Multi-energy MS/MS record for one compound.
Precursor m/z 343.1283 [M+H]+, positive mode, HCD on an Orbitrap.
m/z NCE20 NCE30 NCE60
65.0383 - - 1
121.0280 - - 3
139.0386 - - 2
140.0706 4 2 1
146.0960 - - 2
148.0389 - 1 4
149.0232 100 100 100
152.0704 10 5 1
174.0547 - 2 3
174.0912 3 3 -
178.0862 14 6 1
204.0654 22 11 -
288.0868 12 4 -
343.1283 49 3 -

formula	C18H18N2O5
smiles	Cc1cc(OC2CN(C(=O)c3ccc4c(c3)OCO4)C2)cc(=O)n1C
